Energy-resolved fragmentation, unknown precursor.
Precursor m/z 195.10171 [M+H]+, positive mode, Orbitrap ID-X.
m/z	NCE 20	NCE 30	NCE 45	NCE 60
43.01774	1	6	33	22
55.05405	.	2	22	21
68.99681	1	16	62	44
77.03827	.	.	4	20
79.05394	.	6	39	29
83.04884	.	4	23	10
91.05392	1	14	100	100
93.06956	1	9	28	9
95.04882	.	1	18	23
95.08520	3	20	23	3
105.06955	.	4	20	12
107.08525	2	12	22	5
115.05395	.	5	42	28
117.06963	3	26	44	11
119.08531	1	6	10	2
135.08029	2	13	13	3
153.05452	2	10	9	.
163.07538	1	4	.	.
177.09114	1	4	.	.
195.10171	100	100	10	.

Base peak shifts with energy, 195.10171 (C11H15O3+) first, then 91.05392 (C7H7+) at the top of the ramp.
Question: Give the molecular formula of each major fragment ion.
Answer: 135.08029 C9H11O+, 117.06963 C9H9+, 115.05395 C9H7+, 107.08525 C8H11+, 105.06955 C8H9+, 95.04882 C6H7O+, 93.06956 C7H9+, 91.05392 C7H7+
Question: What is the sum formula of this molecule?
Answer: C11H14O3
Question: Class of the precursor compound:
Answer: Pyranones and derivatives
Question: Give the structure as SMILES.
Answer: CCC=Cc1c(OC)cc(=O)oc1C
Question: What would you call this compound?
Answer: 5-[(E)-but-1-enyl]-4-methoxy-6-methylpyran-2-one
